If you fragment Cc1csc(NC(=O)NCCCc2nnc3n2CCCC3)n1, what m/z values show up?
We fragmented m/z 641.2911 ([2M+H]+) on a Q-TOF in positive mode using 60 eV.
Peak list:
[122.072, 3] [C6H8N3+]
[164.119, 15] [C9H14N3+]
[181.145, 52] [C9H17N4+]
[182.154, 3]
[207.124, 100] [C10H15N4O+]
[208.119, 6] [C9H14N5O+]
Ion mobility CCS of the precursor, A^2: 222.7
